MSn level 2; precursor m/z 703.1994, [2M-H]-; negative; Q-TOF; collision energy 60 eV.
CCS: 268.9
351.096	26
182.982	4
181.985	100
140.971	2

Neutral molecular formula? C15H20N4O2S2
Substructures: urea, thiophene
Annotated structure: CCOC1CC(CCNC(=O)Nc2nnc(-c3ccsc3)s2)C1
Molecule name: 3-[2-(3-ethoxycyclobutyl)ethyl]-1-[5-(thiophen-3-yl)-1,3,4-thiadiazol-2-yl]urea
